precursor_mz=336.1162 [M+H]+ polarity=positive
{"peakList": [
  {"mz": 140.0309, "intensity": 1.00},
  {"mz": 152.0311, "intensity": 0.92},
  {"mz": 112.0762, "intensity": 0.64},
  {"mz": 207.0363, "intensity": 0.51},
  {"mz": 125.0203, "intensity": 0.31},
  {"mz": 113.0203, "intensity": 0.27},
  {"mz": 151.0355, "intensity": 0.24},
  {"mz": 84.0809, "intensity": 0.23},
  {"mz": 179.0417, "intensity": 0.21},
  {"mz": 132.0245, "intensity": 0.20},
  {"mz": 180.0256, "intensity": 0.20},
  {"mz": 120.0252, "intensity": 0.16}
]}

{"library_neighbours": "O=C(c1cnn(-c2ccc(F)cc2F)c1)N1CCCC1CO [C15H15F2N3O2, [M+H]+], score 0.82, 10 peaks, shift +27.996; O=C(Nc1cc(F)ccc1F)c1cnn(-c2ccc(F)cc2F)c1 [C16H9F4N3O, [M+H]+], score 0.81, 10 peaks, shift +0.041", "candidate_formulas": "C16H15F2N3O3 (+2.3 ppm), C12H19F5NO2P (+4.7 ppm), C19H14FN3O2 (+5.7 ppm), C11H21F4N3S2 (-7.1 ppm), C15H23ClFNO2S (-9.8 ppm); 68 CHNOPSFCl formulas within 10 ppm", "formula": "C16H15F2N3O3", "name": "2-(2-oxopyrrolidin-1-yl)ethyl 1-(2,4-difluorophenyl)-1H-pyrazole-4-carboxylate", "smiles": "Fc1cc(F)ccc1-n1cc(C(=O)OCCN2CCCC2=O)cn1", "instrument": "Bruker timsTOF Pro 2", "collision_energy": "60 eV", "ccs": "179.4"}
